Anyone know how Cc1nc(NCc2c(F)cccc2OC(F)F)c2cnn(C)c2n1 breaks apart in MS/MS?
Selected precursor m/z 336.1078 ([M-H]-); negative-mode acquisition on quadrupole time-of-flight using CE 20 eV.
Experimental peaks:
286.111 100
162.079 68
296.094 6
266.103 4
316.101 2
Ion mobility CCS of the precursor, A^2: 174.1
